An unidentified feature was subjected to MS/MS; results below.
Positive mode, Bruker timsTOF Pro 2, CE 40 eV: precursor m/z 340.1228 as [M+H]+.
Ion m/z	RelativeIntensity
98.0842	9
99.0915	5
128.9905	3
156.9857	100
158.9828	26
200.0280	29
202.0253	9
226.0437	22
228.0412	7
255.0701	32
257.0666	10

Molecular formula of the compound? C16H19ClFN3O2
Identify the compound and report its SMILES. O=C(CN1CCN(C(=O)c2cc(Cl)ccc2F)CC1)NC1CC1
